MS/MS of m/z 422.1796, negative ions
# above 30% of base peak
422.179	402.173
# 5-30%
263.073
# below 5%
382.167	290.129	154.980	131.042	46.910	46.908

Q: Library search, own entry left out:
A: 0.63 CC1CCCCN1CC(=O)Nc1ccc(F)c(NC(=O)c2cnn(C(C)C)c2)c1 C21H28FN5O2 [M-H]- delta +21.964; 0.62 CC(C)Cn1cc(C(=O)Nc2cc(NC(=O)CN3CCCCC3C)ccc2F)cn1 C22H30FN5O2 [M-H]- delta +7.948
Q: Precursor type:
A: [M-H]-
Q: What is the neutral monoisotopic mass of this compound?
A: 423.1882
Q: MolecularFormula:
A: C20H24F3N5O2
Q: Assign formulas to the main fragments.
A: 402.173 C20H22F2N5O2-, 382.167 C20H21FN5O2-
Q: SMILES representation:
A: CC1CCCCN1CC(=O)Nc1ccc(F)c(NC(=O)c2cnn(C)c2C(F)F)c1
Q: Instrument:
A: Orbitrap ID-X
Q: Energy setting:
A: 20% (normalized)
